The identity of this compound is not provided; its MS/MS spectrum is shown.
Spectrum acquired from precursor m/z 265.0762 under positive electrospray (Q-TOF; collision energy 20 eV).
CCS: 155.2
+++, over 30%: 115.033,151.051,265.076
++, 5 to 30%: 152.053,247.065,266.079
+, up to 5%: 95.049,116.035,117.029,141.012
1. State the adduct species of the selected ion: [M+H]+
2. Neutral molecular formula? C11H12N4O2S
3. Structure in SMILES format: Cc1csc(NC(=O)c2c(C)c(C)n[nH]c2=O)n1
4. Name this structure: 5,6-dimethyl-N-(4-methyl-1,3-thiazol-2-yl)-3-oxo-2,3-dihydropyridazine-4-carboxamide
